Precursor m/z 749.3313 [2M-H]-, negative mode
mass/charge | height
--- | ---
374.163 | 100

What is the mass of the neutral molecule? 375.1695. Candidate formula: C21H21N5O2. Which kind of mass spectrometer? Bruker timsTOF Pro 2. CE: 20 eV. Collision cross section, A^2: 267.0.
